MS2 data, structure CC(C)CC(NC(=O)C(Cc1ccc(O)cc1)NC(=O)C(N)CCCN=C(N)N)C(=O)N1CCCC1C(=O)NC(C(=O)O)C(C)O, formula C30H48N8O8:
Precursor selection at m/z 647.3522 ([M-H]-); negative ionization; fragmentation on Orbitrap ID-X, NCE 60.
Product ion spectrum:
171.077=100% / 119.049=49% / 130.098=38% / 127.087=30% / 187.119=23% / 114.055=21% [C5H8NO2-] / 74.024=19% [C2H4NO2-] / 172.119=18% / 209.129=15% [C11H17N2O2-] / 170.093=10% / 240.171=10% [C12H22N3O2-] / 214.123=10% [C14H16NO-] / 157.053=8% / 155.093=8% [C6H11N4O-] / 125.072=8% [C6H9N2O-] / 229.141=7%
